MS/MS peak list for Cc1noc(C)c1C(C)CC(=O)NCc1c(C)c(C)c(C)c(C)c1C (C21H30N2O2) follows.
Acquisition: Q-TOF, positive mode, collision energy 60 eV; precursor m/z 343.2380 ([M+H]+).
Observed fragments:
strong (>30%): 161.133 [C12H17+] 131.086 [C10H11+]
medium (5-30%): 119.086 133.102 [C10H13+] 105.070 91.055 [C7H7+] 146.109 [C11H14+] 82.065 [C5H8N+] 121.102 117.070 124.076 [C7H10NO+] 79.054
